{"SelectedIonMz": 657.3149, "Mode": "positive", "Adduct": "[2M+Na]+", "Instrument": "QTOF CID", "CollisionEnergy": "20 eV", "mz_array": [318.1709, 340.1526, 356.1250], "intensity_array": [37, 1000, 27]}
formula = C18H23NO4
precursor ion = C36H46N2NaO8+
